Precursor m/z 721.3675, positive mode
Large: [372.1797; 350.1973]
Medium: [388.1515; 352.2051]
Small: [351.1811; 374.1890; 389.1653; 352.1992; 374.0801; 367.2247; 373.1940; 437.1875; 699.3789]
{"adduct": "[2M+Na]+", "formula": "C19H27NO5", "instrument": "Bruker timsTOF Pro 2", "collision_energy": "stepped 20/40/60 eV", "ccs": "267.5"}
